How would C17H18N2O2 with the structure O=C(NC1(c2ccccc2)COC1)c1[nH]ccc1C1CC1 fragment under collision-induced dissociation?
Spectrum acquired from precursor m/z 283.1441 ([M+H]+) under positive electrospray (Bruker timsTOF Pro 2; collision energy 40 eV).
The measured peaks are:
s 30-100%: 79.0551 [C6H7+] 106.0656 [C7H8N+]
m 5-30%: 77.0396 [C6H5+] 91.0549 [C7H7+] 103.0548 [C8H7+] 105.0452 [C6H5N2+] 105.0704 [C8H9+] 115.0548 [C9H7+] 120.0813 [C8H10N+] 132.0815 [C9H10N+] 133.0653 [C9H9O+] 134.0614 [C8H8NO+]
w 0-5%: 80.0505 [C5H6N+] 117.0583 [C8H7N+] 123.0559 [C6H7N2O+] 150.0912 [C9H12NO+]
